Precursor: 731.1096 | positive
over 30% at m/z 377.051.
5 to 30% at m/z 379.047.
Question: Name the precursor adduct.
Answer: [2M+Na]+
Question: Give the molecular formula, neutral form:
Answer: C17H14N4OS2
Question: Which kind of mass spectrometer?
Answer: Bruker timsTOF Pro 2
Question: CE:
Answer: 20 eV
Question: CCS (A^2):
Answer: 259.8
